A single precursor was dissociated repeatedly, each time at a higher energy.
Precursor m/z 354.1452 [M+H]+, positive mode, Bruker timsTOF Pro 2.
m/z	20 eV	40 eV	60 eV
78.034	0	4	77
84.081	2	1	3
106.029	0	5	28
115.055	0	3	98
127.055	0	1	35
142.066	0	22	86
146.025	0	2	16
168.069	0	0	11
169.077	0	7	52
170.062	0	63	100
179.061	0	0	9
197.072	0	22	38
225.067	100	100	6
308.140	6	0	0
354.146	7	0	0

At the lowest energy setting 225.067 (C13H9N2O2+) is the base peak; at the highest, 170.062 (C11H8NO+) is.
{"formula": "C19H19N3O4", "smiles": "c1cccc(C(=O)Nc2cccc(C(=O)N3CCCCC3C(=O)O)c2)n1"}
